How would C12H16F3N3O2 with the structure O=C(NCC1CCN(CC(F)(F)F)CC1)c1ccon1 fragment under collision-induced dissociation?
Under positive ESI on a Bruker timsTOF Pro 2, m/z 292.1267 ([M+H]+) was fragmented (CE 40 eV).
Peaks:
180.1002	100	C8H13F3N+
126.0532	30	C4H7F3N+
96.0086	26	C4H2NO2+
112.0375	22	C3H5F3N+
138.0532	13	C5H7F3N+
152.0689	8	C6H9F3N+
125.0352	7	C5H5N2O2+
110.0220	7	C3H3F3N+
92.0312	5	C3H4F2N+
178.0845	5	C8H11F3N+
81.0708	4	C6H9+
69.0709	4	C5H9+
151.0603	3	C6H8F3N+
82.0299	3
79.0553	2
CCS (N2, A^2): 157.1
